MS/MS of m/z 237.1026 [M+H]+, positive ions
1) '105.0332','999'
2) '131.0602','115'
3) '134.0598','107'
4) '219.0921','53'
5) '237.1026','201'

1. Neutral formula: C15H12N2O
2. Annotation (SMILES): O=C(Nc1ccc2[nH]ccc2c1)c1ccccc1
3. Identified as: N-(1H-indol-5-yl)benzamide
4. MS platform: Orbitrap ID-X
5. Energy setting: NCE 30
